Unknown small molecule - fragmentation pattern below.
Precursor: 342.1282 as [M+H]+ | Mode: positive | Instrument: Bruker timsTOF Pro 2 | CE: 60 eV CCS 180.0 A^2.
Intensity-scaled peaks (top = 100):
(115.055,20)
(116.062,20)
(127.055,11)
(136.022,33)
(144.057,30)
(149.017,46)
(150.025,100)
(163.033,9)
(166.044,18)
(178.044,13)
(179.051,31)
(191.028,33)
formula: C18H19N3O2S
smiles: COc1cccc(C2CC(O)CN2c2ncnc3scc(C)c23)c1
